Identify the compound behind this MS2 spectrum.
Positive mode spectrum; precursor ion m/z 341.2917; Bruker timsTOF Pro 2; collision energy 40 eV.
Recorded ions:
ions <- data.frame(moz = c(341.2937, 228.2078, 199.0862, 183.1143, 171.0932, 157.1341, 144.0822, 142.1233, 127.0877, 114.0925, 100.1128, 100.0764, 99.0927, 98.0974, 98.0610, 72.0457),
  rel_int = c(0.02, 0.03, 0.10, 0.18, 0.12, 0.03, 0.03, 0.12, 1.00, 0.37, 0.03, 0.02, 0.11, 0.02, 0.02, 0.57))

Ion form [M+H]+; neutral M computed as 341.2917 - 1.0073 = 340.2844.
5 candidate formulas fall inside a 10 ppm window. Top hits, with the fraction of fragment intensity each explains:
C18H36N4O2 +1.8 ppm, 91%
C11H33FN10O +6.3 ppm, 1%
C13H34F2N8 -8.9 ppm, 1%
C16H35F3N4 +8.9 ppm, 1%
C14H32N10 +9.6 ppm, 13%
A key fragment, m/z 127.0877, matches C6H11N2O+ derived from C18H36N4O2 and has no counterpart in C14H32N10.
The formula C18H36N4O2 best accounts for the observed fragments, at +1.8 ppm and RDBE 3.
Formulas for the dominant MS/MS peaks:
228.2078 C12H26N3O+, loss of C6H11NO
183.1143 C9H15N2O2+, loss of C9H22N2
157.1341 C8H17N2O+, loss of C10H20N2O
142.1233 C8H16NO+, loss of C10H21N3O
127.0877 C6H11N2O+, loss of C12H26N2O
114.0925 C6H12NO+, loss of C12H25N3O
100.1128 C6H14N+, loss of C12H23N3O2
99.0927 C5H11N2+, loss of C13H26N2O2
72.0457 C3H6NO+, loss of C15H31N3O
Cleaved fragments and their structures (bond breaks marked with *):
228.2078 *N1CCN(CC2CN(C(C)C)CCO2)CC1
142.1233 *CC1CN(C(C)C)CCO1
114.0925 *C(=O)N(CC)C(C)C
100.1128 *CCN(C*)C(C)C
Answer: C18H36N4O2, CCN(C(=O)N1CCN(CC2CN(C(C)C)CCO2)CC1)C(C)C
